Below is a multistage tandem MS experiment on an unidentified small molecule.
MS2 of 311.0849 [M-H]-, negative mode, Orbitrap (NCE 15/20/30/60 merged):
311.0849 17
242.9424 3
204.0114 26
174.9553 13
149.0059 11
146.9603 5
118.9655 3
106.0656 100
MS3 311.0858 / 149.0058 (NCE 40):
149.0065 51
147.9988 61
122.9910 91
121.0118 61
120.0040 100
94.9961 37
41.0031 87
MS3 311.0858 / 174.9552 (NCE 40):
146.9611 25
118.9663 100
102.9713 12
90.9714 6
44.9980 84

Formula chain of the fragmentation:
C17H15N2O2S-, minus C9H10N2O gives C8H5OS-
Write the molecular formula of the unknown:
C17H16N2O2S
Structure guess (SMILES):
Cc1ccccc1NC(=O)NCc1cc(-c2ccoc2)cs1
